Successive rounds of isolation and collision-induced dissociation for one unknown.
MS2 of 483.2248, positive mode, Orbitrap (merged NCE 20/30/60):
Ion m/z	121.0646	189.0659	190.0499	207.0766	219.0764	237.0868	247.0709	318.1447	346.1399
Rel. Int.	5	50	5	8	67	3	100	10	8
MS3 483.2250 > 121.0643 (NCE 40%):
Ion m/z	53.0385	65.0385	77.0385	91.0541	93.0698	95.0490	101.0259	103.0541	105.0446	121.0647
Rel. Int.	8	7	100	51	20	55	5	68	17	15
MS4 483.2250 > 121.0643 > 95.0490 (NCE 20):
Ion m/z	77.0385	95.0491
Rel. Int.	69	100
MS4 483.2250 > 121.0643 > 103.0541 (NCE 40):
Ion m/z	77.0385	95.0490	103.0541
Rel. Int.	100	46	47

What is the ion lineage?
C25H31N4O6+ -(C17H22N4O5)-> C8H9O+ -(C2H2)-> C6H7O+
C25H31N4O6+ -(C17H22N4O5)-> C8H9O+ -(H2O)-> C8H7+
Name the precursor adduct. [M+H]+
Provide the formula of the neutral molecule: C25H30N4O6
Can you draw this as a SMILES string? COc1cc2ncn(CC(=O)NC(C(=O)NCCc3ccc(O)cc3)C(C)C)c(=O)c2cc1OC
